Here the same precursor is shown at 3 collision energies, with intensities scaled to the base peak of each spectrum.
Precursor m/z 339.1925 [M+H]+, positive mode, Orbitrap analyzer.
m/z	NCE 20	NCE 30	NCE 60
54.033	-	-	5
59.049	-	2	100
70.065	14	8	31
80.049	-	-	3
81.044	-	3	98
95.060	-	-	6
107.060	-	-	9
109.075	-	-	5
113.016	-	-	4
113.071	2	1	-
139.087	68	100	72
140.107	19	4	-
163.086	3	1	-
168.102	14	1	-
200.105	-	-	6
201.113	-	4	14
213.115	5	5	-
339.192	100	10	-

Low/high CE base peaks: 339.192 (C18H23N6O+) / 59.049 (C3H7O+).
Question: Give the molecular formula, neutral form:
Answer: C18H22N6O
Question: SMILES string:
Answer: COCCn1cc(CNc2nc(-c3cccnc3)nc(C)c2C)cn1
